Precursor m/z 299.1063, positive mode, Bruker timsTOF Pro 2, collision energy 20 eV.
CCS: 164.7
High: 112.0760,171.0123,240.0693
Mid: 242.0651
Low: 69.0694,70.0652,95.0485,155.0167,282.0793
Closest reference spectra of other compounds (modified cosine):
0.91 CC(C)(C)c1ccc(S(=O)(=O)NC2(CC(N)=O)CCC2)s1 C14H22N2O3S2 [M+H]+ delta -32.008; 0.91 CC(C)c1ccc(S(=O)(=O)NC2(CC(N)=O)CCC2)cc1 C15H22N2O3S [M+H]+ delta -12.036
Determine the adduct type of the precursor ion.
[M+H]+
Write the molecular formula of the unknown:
C13H18N2O4S
Which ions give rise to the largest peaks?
240.0693 C11H14NO3S+, 171.0123 C7H7O3S+, 112.0760 C6H10NO+, 95.0485 C6H7O+, 70.0652 C4H8N+
Identify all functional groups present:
amide; methoxy; sulfonamide; benzene ring
Suggested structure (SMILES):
COc1ccc(S(=O)(=O)NC2(CC(N)=O)CCC2)cc1
